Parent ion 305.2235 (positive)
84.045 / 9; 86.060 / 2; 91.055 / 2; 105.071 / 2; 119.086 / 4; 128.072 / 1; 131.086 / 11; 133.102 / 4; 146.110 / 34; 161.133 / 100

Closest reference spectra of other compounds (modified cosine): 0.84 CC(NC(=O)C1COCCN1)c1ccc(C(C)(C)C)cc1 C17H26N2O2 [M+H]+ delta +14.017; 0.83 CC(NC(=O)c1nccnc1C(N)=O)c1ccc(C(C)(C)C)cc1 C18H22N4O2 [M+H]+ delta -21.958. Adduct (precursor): [M+H]+. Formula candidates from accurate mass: C16H33O3P (-1.7 ppm), C17H33ClO2 (-2.2 ppm), C18H28N2O2 (+3.8 ppm), C13H29ClN6 (+6.6 ppm), C15H32N2O2S (-7.3 ppm); 10 CHNOPSFCl formulas within 10 ppm. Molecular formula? C18H28N2O2. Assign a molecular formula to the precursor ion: C18H29N2O2+. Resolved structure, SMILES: CC(NC(=O)CC1CNCCO1)c1ccc(C(C)(C)C)cc1. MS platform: Bruker timsTOF Pro 2. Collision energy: 40 eV.
